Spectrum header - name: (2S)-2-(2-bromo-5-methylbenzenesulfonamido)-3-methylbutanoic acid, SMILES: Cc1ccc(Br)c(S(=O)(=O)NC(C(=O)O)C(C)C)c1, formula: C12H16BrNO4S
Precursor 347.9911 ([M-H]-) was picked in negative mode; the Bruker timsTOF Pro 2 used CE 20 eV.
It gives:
347.9903  100 C12H15BrNO4S-; 232.9274  93 C7H6BrO2S-; 247.9383  57 C7H7BrNO2S-; 142.8804  19; 78.9178  18 Br-; 240.0707  5 C11H14NO3S-
Collision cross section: 177.0
